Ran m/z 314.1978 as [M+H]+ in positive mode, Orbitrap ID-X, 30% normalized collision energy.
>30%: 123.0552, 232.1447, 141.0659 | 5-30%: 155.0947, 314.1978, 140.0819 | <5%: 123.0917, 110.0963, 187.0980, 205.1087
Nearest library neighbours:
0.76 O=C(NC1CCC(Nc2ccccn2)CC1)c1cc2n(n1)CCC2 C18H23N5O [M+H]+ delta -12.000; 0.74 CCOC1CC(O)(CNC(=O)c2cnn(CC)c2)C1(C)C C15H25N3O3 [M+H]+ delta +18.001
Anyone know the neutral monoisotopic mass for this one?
313.1903
Molecular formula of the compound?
C17H23N5O
Major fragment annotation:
232.1447 C13H18N3O+, 140.0819 C6H10N3O+, 123.0552 C6H7N2O+
Structural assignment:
Cc1cnn(C2CC3CCC(C2)N3C(=O)c2cc(C)n(C)n2)c1
